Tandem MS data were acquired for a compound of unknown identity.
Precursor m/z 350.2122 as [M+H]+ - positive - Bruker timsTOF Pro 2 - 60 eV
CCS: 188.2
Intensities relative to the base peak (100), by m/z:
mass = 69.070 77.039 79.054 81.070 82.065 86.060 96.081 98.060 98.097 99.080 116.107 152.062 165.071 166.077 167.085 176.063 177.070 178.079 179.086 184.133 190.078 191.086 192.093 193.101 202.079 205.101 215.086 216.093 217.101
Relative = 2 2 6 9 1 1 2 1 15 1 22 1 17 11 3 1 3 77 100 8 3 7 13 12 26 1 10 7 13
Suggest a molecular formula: C23H27NO2
Tentative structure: O=C(CCCc1ccc2c(c1)-c1ccccc1C2)N1CCC(CO)CC1
